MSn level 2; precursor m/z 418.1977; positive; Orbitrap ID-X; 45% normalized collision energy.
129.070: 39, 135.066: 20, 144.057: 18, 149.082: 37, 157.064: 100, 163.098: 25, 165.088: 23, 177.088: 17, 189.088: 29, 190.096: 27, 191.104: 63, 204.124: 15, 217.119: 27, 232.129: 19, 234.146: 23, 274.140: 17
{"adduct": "[M+H]+", "formula": "C22H23N7O2", "fragments": "191.104 C8H11N6+, 157.064 C11H9O+, 129.070 C10H9+", "rdbe": "15", "smiles": "C1CN(c2ncnc3c2nnn3CC)CCN1C(=O)COc1ccc2ccccc2c1"}
